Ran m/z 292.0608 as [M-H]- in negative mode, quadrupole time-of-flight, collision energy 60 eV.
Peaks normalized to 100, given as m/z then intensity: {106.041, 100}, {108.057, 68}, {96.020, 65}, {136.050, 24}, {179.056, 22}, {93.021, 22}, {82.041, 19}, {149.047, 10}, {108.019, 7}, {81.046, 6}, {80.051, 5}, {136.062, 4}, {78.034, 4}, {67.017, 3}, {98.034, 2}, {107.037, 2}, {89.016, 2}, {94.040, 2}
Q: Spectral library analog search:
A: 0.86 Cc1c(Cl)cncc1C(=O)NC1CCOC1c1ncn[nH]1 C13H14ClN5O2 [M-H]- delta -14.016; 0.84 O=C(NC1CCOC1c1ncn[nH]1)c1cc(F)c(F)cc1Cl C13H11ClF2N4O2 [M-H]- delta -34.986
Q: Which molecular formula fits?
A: C12H12ClN5O2
Q: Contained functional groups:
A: amide; pyridine; aryl chloride
Q: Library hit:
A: 3-chloro-N-[(2R,3S)-2-(1H-1,2,4-triazol-5-yl)oxolan-3-yl]pyridine-4-carboxamide
Q: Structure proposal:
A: O=C(NC1CCOC1c1ncn[nH]1)c1ccncc1Cl
